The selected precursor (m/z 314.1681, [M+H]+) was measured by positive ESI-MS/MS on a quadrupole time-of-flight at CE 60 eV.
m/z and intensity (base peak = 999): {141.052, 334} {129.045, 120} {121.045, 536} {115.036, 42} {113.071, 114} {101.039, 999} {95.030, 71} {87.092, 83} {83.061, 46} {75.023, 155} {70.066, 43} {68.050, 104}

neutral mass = 313.1602
precursor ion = C15H22F2N3O2+
fragments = 141.052 C8H7F2+, 121.045 C8H6F+, 113.071 C5H9N2O+, 101.039 C8H5+, 87.092 C4H11N2+, 83.061 C4H7N2+, 75.023 C6H3+, 68.050 C4H6N+
diagnostic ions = 70.066 = pyrrolinium (proline/pyrrolidine immonium)
formula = C15H21F2N3O2
rdbe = 6
groups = alcohol; tertiary amine; urea; benzene ring; pyrrolidine; aryl fluoride
smiles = CC(NC(=O)N1CC(O)C(N(C)C)C1)c1ccc(F)cc1F
name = (3S,4S)-N-[(1R)-1-(2,4-difluorophenyl)ethyl]-3-(dimethylamino)-4-hydroxypyrrolidine-1-carboxamide
